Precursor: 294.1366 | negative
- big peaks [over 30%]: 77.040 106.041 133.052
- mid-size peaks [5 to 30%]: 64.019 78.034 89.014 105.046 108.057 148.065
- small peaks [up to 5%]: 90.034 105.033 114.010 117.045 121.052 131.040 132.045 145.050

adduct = [M-H]-
formula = C16H17N5O
rdbe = 11
groups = benzene ring
smiles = O1CCC(Nc2ccc3nnc(C)n3n2)C1c1ccccc1
name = 3-methyl-N-(2-phenyloxolan-3-yl)-[1,2,4]triazolo[4,3-b]pyridazin-6-amine
instrument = Bruker timsTOF Pro 2
collision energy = 60 eV
ccs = 171.2
